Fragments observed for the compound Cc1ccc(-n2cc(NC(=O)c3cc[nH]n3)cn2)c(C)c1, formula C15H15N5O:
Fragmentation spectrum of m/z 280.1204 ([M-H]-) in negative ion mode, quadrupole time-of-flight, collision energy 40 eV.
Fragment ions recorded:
- Strong: 67.0311 94.0174 106.0413 148.0393 157.0763 159.0919 169.0766 185.0729
- Medium: 65.0165 92.0259 95.0248 110.0352 120.0208 121.0287 130.0666 155.0607 158.0610 196.0881 208.0881 235.0988
